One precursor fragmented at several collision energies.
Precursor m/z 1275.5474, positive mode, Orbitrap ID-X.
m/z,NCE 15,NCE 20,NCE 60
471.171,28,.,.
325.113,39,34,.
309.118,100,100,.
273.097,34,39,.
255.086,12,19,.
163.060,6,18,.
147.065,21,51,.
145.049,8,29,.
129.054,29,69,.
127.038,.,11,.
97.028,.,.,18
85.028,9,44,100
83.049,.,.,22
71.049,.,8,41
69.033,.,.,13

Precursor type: [M+H]+. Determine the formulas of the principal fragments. 471.171 C18H31O14+; 163.060 C6H11O5+; 147.065 C6H11O4+; 145.049 C6H9O4+; 129.054 C6H9O3+; 127.038 C6H7O3+; 97.028 C5H5O2+; 85.028 C4H5O2+. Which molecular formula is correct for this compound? C56H90O32. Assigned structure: C=C1CC23CCC4C(C)(C(=O)OC5OC(CO)C(O)C(OC6OC(CO)C(O)C(O)C6O)C5OC5OC(C)C(O)C(O)C5O)CCCC4(C)C2CCC1(OC1OC(CO)C(O)C(OC2OC(CO)C(O)C(O)C2O)C1OC1OC(CO)C(O)C(O)C1O)C3. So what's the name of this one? Rebaudioside n.
